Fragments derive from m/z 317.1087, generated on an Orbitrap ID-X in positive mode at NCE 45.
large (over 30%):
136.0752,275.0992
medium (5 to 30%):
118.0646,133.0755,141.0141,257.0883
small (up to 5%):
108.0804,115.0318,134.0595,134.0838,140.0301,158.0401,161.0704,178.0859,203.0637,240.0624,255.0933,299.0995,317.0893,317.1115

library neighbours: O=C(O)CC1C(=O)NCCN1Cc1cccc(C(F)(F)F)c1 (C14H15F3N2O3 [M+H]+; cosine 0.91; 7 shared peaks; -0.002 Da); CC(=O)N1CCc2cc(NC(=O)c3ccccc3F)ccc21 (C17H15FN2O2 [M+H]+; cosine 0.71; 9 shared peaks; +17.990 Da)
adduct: [M+H]+
neutral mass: 316.1023
candidate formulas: C13H23Cl2FO3 (+1.9 ppm), C17H14F2N2O2 (-2.9 ppm), C9H16ClF3N6O (-3.8 ppm), C10H19F2N2O5P (+4.6 ppm); 31 CHNOPSFCl formulas within 5 ppm
formula: C17H14F2N2O2
neutral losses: H2O (water) to 299.0995; C2H2O (ketene) to 275.0992
groups: amide; benzene ring; aryl fluoride
smiles: c1ccc(F)c(C(=O)Nc2ccc3c(c2)N(C(C)=O)CC3)c1F
